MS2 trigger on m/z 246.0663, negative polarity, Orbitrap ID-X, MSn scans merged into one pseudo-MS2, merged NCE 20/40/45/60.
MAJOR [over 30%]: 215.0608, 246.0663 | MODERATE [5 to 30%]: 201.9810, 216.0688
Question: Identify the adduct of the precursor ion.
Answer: [M-H]-
Question: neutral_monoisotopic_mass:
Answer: 247.0746
Question: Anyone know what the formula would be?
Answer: C15H9N3O
Question: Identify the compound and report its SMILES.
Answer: N(=O)c1c2[nH]c3ccccc3nc-2c2ccccc12
